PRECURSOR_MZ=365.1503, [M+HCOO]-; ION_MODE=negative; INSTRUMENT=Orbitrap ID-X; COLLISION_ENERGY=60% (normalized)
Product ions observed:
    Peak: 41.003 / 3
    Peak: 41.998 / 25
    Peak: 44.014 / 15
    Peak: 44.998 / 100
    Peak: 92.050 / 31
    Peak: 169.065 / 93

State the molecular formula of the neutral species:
C20H20N2O2
Molecular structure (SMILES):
O=C(NCCC(O)c1cccc2ccccc12)Nc1ccccc1
